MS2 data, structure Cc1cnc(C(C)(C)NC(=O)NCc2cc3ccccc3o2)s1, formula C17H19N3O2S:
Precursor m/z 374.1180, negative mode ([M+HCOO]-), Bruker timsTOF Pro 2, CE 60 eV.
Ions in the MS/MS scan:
93.033	6
106.042	6
119.051	76	C8H7O-
146.061	100	C9H8NO-
